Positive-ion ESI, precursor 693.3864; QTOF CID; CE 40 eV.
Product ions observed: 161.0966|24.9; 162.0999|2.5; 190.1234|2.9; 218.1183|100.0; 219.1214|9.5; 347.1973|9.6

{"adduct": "[2M+H]+", "formula": "C19H26N2O4", "fragments": "347.1973 C19H27N2O4+, 218.1183 C13H16NO2+, 161.0966 C11H13O+", "groups": "lactone, amide, benzene ring", "smiles": "CC(C)(C)c1ccc(C(=O)NCC(=O)NC2C(=O)OCC2(C)C)cc1"}
